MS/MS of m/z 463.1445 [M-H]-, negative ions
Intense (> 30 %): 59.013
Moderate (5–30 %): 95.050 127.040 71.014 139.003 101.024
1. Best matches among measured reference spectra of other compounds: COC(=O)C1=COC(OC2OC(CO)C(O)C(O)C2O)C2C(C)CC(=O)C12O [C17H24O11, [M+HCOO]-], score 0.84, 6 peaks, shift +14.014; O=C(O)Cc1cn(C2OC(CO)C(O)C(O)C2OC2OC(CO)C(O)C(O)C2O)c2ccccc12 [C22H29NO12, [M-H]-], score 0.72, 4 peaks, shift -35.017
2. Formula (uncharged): C19H28O13
3. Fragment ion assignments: 139.003 C6H3O4-; 127.040 C6H7O3-; 101.024 C4H5O3-; 95.050 C6H7O-; 71.014 C3H3O2-; 59.013 C2H3O2-
4. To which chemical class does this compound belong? Lipids and lipid-like molecules > Prenol lipids > Terpene glycosides
5. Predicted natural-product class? Terpenoids > Monoterpenoids
6. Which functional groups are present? carboxylic acid, ester, alcohol, methoxy, glycoside
7. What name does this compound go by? Diderroside
8. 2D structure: COC(=O)C1=COC(OC2OC(CO)C(O)C(O)C2O)C(C(C)OC(C)=O)C1CC(=O)O
9. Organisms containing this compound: Calycophyllum spruceanum
10. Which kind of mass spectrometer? Orbitrap ID-X
11. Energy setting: 60% (normalized)
